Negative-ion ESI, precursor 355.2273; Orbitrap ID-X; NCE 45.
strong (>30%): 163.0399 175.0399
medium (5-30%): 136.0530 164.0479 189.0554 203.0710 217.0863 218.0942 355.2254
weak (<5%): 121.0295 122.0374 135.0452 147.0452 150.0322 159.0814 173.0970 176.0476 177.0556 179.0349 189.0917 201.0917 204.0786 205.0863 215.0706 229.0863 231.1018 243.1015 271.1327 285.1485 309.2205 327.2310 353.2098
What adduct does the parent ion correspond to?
[M-H]-
Molecular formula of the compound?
C23H32O3
Write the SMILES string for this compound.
C(CCC(C)=CCc1c(O)cc(C)c(C=O)c1O)=C(C)CCC=C(C)C
Proposed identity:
Ilicicolin B
Producer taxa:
Neonectria coccinea, Nectria selenosporii, Albatrellus ovinus
